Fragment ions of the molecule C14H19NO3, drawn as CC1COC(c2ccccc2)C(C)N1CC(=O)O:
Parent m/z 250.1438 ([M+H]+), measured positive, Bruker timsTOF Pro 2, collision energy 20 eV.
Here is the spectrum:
intense (30-100%): 192.1025 [C11H14NO2+], 250.1446 [C14H20NO3+]. moderate (5-30%): 105.0704 [C8H9+], 116.0712 [C5H10NO2+], 146.0971 [C10H12N+], 191.0950 [C11H13NO2+]. faint (0-5%): 70.0663 [C4H8N+], 91.0549 [C7H7+], 191.1311 [C12H17NO+], 204.1392 [C13H18NO+].
